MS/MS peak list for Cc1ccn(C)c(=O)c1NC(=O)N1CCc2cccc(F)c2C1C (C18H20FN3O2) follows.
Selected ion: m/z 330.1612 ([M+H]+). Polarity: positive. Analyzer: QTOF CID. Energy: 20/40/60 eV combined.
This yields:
MINOR (≤ 5 %) at m/z 109.0440,192.0826.
MODERATE (5–30 %) at m/z 109.0761,137.0711,149.0758.
MAJOR (> 30 %) at m/z 165.0664,166.1035.
